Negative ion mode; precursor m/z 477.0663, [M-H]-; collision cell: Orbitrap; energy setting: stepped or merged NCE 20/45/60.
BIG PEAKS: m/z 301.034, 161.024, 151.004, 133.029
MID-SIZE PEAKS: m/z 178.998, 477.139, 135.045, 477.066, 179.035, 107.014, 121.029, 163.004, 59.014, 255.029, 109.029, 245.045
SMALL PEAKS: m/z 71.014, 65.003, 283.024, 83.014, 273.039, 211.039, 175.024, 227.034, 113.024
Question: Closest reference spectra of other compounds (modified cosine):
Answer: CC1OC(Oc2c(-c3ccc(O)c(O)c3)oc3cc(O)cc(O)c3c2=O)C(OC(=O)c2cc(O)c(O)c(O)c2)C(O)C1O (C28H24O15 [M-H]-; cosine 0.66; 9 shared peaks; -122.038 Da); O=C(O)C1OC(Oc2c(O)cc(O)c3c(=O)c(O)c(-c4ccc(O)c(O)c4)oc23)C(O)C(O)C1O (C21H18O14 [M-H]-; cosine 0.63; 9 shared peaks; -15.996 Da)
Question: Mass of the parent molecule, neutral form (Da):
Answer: 478.0747
Question: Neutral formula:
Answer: C21H18O13
Question: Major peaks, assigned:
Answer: 301.034 C15H9O7-; 161.024 C9H5O3-; 151.004 C7H3O4-; 135.045 C8H7O2-; 133.029 C8H5O2-
Question: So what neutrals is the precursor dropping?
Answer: C6H8O6 (an anhydro-hexuronic acid) to 301.034
Question: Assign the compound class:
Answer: Flavonoids / Flavonoid glycosides
Question: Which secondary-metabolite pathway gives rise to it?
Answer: Shikimates and Phenylpropanoids; Flavonoids; Flavonols
Question: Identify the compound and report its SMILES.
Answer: O=C(O)C1OC(Oc2c(-c3ccc(O)c(O)c3)oc3cc(O)cc(O)c3c2=O)C(O)C(O)C1O
Question: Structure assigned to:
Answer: quercetin 3-O-glucuronide
Question: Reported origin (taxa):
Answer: Vitis vinifera, Betula pendula, Reynoutria japonica, among others
